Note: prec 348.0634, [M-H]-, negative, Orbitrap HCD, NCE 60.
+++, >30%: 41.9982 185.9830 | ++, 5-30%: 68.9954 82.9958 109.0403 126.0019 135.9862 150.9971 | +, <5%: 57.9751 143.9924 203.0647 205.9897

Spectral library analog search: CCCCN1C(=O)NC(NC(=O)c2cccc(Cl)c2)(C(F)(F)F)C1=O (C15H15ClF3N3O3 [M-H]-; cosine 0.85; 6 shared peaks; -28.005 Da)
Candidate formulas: C13H14F3N3O3S (-0.3 ppm), C9H13F2N9S2 (+1.0 ppm), C16H16NO6P (-2.4 ppm), C21H16ClNS (+4.2 ppm); 50 CHNOPSFCl formulas within 5 ppm
What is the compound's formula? C13H14F3N3O3S
Label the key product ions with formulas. 185.9830 C7H2F2NOS-, 150.9971 C6H3N2OS-, 135.9862 C6H2NOS-, 126.0019 C5H4NOS-, 109.0403 C5H5N2O-, 82.9958 C4H3S-, 68.9954 CF3-, 41.9982 CNO-
What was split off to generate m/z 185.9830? C6H11FN2O2
Is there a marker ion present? 41.9982 = cyanate
Which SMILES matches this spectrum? CC(C)CN1C(=O)NC(NC(=O)c2cccs2)(C(F)(F)F)C1=O
